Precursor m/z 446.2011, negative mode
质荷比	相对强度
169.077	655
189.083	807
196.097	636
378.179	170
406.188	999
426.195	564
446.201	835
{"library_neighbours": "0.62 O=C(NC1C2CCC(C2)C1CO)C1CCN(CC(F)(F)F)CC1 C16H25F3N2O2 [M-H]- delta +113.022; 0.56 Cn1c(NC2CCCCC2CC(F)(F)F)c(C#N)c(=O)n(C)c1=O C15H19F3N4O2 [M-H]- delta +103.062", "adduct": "[M-H]-", "formula": "C22H27F2N5O3", "fragments": "426.195 C22H25FN5O3-, 406.188 C22H24N5O3-, 196.097 C10H14NO3-", "smiles": "CC(F)(F)c1ccc(Cn2cc(CCNC(=O)C34CCC(C(=O)O)(CC3)CC4)nn2)nc1", "instrument": "Orbitrap ID-X", "collision_energy": "merged NCE 20/30/45/60"}
